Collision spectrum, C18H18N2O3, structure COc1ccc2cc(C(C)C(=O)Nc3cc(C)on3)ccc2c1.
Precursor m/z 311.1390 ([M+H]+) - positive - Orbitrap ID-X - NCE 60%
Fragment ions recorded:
abundant (30-100%): m/z 99.055 [C4H7N2O+], 170.072 [C12H10O+], 185.096 [C13H13O+]
less abundant (5-30%): m/z 44.049 [C2H6N+], 72.044 [C3H6NO+], 153.070 [C12H9+], 154.077 [C12H10+], 155.085 [C12H11+], 169.065 [C12H9O+]
low abundance (0-5%): m/z 71.060 [C3H7N2+], 129.070 [C10H9+], 142.077 [C11H10+], 152.062 [C12H8+], 156.057 [C11H8O+], 181.076
